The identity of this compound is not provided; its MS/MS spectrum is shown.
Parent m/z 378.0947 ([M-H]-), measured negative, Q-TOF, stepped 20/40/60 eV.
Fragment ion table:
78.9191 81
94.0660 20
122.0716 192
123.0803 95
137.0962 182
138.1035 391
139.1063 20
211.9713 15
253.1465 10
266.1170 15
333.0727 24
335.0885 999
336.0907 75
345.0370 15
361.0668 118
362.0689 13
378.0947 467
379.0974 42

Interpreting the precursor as [M-H]- gives M = 378.0947 + 1.0073, i.e. 379.1020 Da.
Allowing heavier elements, C16H22BrN5O fits at +3.2 ppm (RDBE 8).
Fragment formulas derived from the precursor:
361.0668 C16H18BrN4O-, loss of ammonia (H3N)
335.0885 C15H20BrN4-, loss of isocyanic acid (CHNO)
138.1035 C7H12N3-, loss of C9H9BrN2O
122.0716 C6H8N3-, loss of C10H13BrN2O
78.9191 Br-, loss of C16H21N5O; bromide
Q: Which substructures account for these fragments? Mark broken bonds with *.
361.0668 *C(=O)C(c1cccc(Br)c1)N(C)Cc1n[nH]c(C(C)(C)C)n1
335.0885 *C(c1cccc(Br)c1)N(C)Cc1n[nH]c(C(C)(C)C)n1
138.1035 *Cc1n[nH]c(C(C)(C)C)n1
122.0716 *c1n[nH]c(C(C)(C)C)n1
Note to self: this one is CC(C)(C)c1nc(CN(C)C(C(N)=O)c2cccc(Br)c2)n[nH]1, C16H22BrN5O.
